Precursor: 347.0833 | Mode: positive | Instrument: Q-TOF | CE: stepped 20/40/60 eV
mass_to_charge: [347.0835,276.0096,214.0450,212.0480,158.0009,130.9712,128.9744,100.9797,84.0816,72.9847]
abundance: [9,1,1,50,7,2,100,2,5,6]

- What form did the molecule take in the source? [M+H]+
- Deduce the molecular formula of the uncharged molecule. C14H19ClN2O4S
- Main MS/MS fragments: 212.0480 C10H11ClNO2+, 158.0009 C6H5ClNO2+, 128.9744 C5H2ClO2+
- Telltale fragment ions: 84.0816 = tetrahydropyridinium (piperidine type)
- Exam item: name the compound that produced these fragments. 1-(5-chlorofuran-2-carbonyl)-4-(pyrrolidine-1-sulfonyl)piperidine
- Give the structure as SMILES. O=C(c1ccc(Cl)o1)N1CCC(S(=O)(=O)N2CCCC2)CC1
